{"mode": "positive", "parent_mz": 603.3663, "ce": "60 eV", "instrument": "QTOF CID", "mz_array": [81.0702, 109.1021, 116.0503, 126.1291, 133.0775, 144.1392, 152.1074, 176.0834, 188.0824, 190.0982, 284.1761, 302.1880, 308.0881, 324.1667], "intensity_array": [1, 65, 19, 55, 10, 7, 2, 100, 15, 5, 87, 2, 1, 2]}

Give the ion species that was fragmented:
[2M+H]+
Q: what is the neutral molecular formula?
C17H23N3O2
Identify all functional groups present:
alcohol, nitrile, urea, benzene ring
Output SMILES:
CC1(CNC(=O)NCc2cccc(C#N)c2)CCCCC1O
